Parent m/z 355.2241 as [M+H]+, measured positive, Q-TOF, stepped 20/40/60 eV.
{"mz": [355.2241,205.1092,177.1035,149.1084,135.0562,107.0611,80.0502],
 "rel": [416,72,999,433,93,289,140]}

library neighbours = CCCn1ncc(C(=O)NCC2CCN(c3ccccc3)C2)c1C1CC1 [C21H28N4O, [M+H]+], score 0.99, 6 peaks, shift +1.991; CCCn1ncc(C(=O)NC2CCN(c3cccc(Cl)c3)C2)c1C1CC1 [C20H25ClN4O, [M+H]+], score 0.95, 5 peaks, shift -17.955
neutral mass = 354.2168
candidate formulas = C19H26N6O (0.0 ppm), C16H35O6P (-0.9 ppm), C18H30N2O5 (+3.8 ppm), C13H28F2N6O3 (-6.4 ppm), C16H36ClN2O2P (-9.8 ppm); 34 CHNOPSFCl formulas within 10 ppm
formula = C19H26N6O
fragments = 177.1035 C10H13N2O+, 149.1084 C9H13N2+, 135.0562 C7H7N2O+, 107.0611 C6H7N2+, 80.0502 C5H6N+
smiles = CCCn1ncc(C(=O)N2CCCC(c3ccnc(N)n3)C2)c1C1CC1
